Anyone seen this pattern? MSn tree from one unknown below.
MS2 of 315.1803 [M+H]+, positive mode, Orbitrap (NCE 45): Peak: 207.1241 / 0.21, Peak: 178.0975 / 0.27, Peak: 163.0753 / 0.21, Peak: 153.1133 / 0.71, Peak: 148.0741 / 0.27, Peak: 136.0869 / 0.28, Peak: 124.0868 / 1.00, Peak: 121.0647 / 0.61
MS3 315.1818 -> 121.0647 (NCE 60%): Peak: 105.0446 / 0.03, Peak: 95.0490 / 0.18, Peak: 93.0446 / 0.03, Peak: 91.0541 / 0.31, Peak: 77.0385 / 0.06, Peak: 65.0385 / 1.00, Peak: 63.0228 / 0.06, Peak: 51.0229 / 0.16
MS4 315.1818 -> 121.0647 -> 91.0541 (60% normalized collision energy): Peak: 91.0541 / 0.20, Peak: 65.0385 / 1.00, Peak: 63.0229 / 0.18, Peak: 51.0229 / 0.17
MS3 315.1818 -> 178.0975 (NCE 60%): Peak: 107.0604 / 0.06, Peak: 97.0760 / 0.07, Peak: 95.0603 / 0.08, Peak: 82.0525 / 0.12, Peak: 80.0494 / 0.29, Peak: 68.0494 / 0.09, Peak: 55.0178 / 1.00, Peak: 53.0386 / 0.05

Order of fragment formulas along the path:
C17H23N4O2+ -(C9H14N4O)-> C8H9O+ -(CH2O)-> C7H7+
C17H23N4O2+ -(C8H11NO)-> C9H12N3O+
Formula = C17H22N4O2
Smiles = Cc1cccc(OCCC(=O)Nc2cn[nH]c2C2CCNC2)c1
